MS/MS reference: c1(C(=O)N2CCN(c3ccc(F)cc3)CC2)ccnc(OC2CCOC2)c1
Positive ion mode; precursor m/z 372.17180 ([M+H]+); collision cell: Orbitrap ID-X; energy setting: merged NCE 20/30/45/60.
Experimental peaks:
Mass               Relative intensity
56.04935           80
71.04894           169
94.02850           320
122.02337          667
138.07109          97
165.06570          61
179.09775          90
191.08120          105
192.06528          68
259.08741          296
302.13008          1000
372.17149          705
